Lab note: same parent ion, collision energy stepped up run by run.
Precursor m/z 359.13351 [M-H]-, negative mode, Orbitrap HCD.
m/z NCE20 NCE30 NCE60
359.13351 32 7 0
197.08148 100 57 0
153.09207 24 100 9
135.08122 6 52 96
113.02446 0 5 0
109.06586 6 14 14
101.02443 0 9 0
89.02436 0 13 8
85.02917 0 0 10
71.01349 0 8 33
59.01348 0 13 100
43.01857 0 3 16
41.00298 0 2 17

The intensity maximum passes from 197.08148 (C10H13O4-) at low energy to 59.01348 (C2H3O2-) at high energy.
{"fragments": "197.08148 C10H13O4-, 153.09207 C9H13O2-, 135.08122 C9H11O-, 109.06586 C7H9O-, 89.02436 C3H5O3-, 71.01349 C3H3O2-, 59.01348 C2H3O2-, 43.01857 C2H3O-", "formula": "C16H24O9", "smiles": "CC1CCC2C(C(=O)O)=COC(OC3OC(CO)C(O)C(O)C3O)C12"}
